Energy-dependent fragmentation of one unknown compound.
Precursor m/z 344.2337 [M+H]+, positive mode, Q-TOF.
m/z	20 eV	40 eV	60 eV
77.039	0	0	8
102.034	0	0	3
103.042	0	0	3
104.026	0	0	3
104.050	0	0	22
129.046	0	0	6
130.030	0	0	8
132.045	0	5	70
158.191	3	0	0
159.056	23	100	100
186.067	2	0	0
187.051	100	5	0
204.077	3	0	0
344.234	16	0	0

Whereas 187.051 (C10H7N2O2+) is the most intense fragment under gentle conditions, 159.056 (C9H7N2O+) prevails under harsh ones.
Fragmentation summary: 187.051 C10H7N2O2+; 159.056 C9H7N2O+. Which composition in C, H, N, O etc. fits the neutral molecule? C20H29N3O2. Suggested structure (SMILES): c1ccc2cnn(CC(=O)NC(CCC(C)C)C(C)(C)C)c(=O)c2c1.
